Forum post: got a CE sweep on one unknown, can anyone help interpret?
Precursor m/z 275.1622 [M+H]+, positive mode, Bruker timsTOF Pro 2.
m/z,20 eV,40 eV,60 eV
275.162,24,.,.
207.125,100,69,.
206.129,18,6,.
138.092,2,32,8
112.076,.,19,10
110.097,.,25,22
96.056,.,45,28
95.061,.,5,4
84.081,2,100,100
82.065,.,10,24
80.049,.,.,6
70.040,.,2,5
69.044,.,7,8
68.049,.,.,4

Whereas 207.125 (C10H15N4O+) is the most intense fragment under gentle conditions, 84.081 (C5H10N+) prevails under harsh ones.
Fragments	207.125 C10H15N4O+; 206.129 C11H16N3O+; 138.092 C8H12NO+; 112.076 C6H10NO+; 110.097 C7H12N+; 96.056 C4H6N3+; 84.081 C5H10N+; 82.065 C5H8N+
Formula	C13H18N6O
Smiles	CC(C(=O)N1CCCC1Cn1cccn1)n1cncn1
